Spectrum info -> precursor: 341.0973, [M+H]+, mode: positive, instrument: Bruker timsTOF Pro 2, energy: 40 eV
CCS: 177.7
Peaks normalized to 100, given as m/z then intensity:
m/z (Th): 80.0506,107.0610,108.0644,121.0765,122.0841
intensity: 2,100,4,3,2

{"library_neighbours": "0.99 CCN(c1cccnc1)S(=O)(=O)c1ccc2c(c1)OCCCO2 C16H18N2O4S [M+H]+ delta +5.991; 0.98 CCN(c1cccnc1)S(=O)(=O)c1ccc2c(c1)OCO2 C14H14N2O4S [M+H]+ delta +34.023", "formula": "C15H17FN2O4S", "smiles": "CCN(c1cccnc1)S(=O)(=O)c1cc(OC)c(OC)cc1F"}
